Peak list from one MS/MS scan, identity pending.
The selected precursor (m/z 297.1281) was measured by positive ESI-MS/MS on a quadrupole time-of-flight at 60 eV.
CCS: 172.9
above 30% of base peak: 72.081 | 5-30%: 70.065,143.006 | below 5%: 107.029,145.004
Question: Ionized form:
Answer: [M+H]+
Question: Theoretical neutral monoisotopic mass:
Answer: 296.1204
Question: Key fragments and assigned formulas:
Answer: 143.006 C7H5ClF+; 107.029 C7H4F+; 72.081 C4H10N+; 70.065 C4H8N+
Question: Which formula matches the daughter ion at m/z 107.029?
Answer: C7H4F+
Question: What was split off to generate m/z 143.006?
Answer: C7H14N4
Question: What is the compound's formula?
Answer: C14H18ClFN4
Question: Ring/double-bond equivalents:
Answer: 7
Question: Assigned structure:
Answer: CN(C)CCn1cc(NCc2ccc(Cl)cc2F)cn1
